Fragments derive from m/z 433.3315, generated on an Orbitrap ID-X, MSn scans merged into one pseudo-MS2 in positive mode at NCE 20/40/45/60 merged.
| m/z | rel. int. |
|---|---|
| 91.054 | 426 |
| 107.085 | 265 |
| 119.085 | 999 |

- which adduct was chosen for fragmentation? [M+H-H2O]+
- What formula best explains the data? C27H46O5
- Elemental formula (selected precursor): C27H45O4+
- Molecule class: Steroids and steroid derivatives / Bile acids, alcohols and derivatives
- Predicted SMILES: CC(CC(C)C1CCC2C3C(O)C(CC)C4CC(O)CCC4(C)C3CC(O)C12C)C(=O)O
